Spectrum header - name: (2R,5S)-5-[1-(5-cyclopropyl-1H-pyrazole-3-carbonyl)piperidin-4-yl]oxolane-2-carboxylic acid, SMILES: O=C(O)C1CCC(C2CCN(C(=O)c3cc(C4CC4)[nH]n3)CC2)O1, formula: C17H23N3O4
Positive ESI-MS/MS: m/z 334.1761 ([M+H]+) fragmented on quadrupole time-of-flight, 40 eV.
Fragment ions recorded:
77.0392=11 C6H5+
135.0564=100 C7H7N2O+
154.1233=6 C9H16NO+
200.1288=19 C10H18NO3+
